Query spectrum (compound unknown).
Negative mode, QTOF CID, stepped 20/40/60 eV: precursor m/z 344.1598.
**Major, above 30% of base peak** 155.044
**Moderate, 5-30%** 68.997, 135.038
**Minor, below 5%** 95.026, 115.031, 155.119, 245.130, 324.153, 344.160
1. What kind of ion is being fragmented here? [M-H]-
2. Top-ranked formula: C16H22F3N3O2
3. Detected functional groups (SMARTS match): amide, urea, benzene ring, trifluoromethyl
4. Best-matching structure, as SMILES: Cc1cccc(C(C)(C)CNC(=O)NCC(=O)NCC(F)(F)F)c1
5. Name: 2-({[2-methyl-2-(3-methylphenyl)propyl]carbamoyl}amino)-N-(2,2,2-trifluoroethyl)acetamide
